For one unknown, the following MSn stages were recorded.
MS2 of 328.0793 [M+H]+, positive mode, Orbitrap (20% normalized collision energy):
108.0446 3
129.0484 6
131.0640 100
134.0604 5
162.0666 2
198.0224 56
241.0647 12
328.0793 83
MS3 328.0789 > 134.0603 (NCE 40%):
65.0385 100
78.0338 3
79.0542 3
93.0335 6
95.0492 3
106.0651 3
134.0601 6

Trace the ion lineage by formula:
C13H18N3O3S2+ -(C5H10N2O2S2)-> C8H8NO+
Q: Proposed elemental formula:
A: C13H17N3O3S2
Q: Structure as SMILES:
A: O=S(=O)(c1ccc(NC(C)=O)cc1)N1CCN=C1SCC
